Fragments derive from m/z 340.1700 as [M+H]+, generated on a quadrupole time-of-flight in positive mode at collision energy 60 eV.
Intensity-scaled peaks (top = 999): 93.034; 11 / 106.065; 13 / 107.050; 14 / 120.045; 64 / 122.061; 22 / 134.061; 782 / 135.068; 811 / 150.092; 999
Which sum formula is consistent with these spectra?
C16H25N3O3S
2D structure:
COc1ccccc1N1CCN(S(=O)(=O)N2CCCCC2)CC1
Best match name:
1-(2-methoxyphenyl)-4-(piperidine-1-sulfonyl)piperazine
